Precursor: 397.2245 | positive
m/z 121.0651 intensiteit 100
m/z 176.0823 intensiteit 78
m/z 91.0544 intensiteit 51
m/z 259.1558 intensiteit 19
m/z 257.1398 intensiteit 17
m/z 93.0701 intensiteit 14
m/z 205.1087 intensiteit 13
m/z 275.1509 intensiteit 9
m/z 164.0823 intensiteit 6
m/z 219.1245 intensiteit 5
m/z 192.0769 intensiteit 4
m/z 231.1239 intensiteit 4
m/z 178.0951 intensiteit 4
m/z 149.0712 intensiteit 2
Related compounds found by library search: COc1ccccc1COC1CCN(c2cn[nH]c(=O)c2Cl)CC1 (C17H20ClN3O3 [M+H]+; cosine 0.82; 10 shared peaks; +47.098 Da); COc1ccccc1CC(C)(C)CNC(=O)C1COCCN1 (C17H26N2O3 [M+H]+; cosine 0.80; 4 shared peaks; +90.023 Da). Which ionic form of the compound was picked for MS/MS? [M+H]+. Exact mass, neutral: 396.2161. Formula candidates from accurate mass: C22H28N4O3 (+2.7 ppm), C20H38Cl2O3 (-6.5 ppm), C19H30ClFN6 (-8.1 ppm); 63 CHNOPSFCl formulas within 10 ppm. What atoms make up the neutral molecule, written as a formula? C22H28N4O3. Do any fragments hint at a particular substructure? 91.0544 = benzyl/tropylium. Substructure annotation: methoxy, tertiary amine, benzene ring, piperidine, furan, pyrimidine. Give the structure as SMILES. COc1ccccc1COC1CCN(Cc2nc(N)c3c(C)c(C)oc3n2)CC1. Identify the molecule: 2-({4-[(2-methoxyphenyl)methoxy]piperidin-1-yl}methyl)-5,6-dimethylfuro[2,3-d]pyrimidin-4-amine. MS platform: Bruker timsTOF Pro 2. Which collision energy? 40 eV. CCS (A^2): 206.4.
